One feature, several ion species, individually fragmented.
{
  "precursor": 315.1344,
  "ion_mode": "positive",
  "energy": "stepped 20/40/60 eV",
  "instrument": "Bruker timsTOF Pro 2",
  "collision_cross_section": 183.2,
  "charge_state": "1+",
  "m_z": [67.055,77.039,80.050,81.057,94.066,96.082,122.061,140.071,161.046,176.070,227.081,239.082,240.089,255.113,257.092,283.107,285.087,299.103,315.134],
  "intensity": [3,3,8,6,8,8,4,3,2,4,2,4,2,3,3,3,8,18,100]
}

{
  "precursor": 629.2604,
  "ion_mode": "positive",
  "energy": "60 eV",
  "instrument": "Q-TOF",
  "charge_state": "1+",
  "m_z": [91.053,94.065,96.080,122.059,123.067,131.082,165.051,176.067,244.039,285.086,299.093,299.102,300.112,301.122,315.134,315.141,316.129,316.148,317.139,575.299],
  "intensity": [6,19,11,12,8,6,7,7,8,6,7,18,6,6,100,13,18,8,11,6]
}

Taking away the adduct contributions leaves 314.1271 from 315.1344 as [M+H]+, 314.1266 from 629.2604 as [2M+H]+.
1. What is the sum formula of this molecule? C17H18N2O4
2. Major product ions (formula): from the [M+H]+ precursor, 299.103 C16H15N2O4+, 285.087 C15H13N2O4+, 283.107 C16H15N2O3+, 239.082 C14H11N2O2+, 176.070 C10H10NO2+
3. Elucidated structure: COc1ccc(C=Cc2ncc(C(=O)O)c(C(C)C)n2)cc1O
